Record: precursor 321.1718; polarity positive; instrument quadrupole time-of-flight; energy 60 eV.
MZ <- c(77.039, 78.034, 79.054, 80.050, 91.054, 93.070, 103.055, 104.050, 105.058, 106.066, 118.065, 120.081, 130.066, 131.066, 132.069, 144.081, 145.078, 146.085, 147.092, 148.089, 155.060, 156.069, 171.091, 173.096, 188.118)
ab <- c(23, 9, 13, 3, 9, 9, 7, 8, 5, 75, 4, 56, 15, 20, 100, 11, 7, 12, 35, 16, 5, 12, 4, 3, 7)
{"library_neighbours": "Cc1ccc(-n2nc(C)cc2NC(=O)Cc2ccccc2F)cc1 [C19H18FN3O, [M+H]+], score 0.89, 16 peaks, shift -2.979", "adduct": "[M+H]+", "formula": "C19H20N4O", "smiles": "Cc1ccc(-n2nc(C)cc2NC(=O)CCc2ccncc2)cc1", "name": "N-[3-methyl-1-(4-methylphenyl)-1H-pyrazol-5-yl]-3-(pyridin-4-yl)propanamide"}
